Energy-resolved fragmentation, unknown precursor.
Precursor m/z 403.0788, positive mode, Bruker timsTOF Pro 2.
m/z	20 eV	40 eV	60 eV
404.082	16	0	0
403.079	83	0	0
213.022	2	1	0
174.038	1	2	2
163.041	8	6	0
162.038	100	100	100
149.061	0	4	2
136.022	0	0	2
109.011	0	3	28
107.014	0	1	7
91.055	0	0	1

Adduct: [M+H]+
Formula: C19H18N2O4S2
Smiles: c1cccc2nc(C3CN(S(=O)(=O)c4ccc5c(c4)OCCCO5)C3)sc12
